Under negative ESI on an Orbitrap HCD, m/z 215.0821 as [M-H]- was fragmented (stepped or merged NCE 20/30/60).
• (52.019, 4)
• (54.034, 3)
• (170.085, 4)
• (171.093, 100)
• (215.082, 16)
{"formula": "C12H12N2O2", "smiles": "Cc1cccc(-c2nc(C(=O)O)c(C)[nH]2)c1"}
